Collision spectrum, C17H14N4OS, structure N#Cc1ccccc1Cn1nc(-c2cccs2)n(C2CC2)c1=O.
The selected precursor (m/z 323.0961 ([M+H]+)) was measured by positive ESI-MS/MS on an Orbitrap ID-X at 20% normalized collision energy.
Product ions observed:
[323.0959, 100], [116.0493, 12], [207.0461, 5], [156.0805, 5]
